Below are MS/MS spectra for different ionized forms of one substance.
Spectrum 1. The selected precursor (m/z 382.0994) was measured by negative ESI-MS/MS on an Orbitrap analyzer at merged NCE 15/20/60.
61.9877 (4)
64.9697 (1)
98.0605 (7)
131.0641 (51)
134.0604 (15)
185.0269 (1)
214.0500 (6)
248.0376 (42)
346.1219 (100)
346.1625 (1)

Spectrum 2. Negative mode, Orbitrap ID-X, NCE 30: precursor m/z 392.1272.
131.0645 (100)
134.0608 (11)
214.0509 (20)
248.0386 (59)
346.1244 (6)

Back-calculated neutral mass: 347.1300 from 382.0994 as [M+Cl]-, 347.1290 from 392.1272 as [M+HCOO]-.
1. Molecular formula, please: C17H21N3O3S
2. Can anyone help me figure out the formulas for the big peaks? from the [M+Cl]- precursor, 346.1219 C17H20N3O3S-, 248.0376 C12H10NO3S-, 214.0500 C12H8NO3-, 98.0605 C5H8NO-
3. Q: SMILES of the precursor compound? CCN=C1SC(CC(=O)Nc2ccc(C(C)=O)cc2)C(=O)N1CC
